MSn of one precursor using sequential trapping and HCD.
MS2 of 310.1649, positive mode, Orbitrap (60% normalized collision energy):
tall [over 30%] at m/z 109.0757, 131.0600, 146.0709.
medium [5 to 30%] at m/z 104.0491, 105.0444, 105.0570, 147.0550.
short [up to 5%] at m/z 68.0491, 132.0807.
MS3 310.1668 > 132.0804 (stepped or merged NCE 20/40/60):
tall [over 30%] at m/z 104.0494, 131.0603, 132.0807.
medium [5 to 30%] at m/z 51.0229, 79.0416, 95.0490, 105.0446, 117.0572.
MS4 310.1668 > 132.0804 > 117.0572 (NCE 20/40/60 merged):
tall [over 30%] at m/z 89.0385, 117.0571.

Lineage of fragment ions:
C17H20N5O+ -(C8H10N4O)-> C9H10N+ -(CH3)-> C8H7N+
adduct	[M+H]+
formula	C17H19N5O
smiles	c1(C2(c3ccncc3)CCC2)noc(Cc2cn(C)nc2C)n1
